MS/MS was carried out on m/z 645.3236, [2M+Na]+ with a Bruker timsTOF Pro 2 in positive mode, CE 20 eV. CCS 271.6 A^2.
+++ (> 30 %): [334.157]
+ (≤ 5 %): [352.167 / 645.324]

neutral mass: 311.1667
formula: C15H25N3O2S
precursor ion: C30H50N6NaO4S2+
